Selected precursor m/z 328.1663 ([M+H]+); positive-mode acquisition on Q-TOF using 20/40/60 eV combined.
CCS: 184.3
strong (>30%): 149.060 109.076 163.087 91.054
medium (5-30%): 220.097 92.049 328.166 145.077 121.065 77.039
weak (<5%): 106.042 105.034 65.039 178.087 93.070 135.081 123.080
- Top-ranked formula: C18H21N3O3
- Proposed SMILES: COc1cc(C(=O)NCCC(=O)Nc2ccc(C)cn2)ccc1C
